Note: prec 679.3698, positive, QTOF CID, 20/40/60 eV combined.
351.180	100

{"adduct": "[2M+Na]+", "formula": "C18H24N4O2", "precursor_ion": "C36H48N8NaO4+", "fragments": "351.180 C18H24N4NaO2+"}
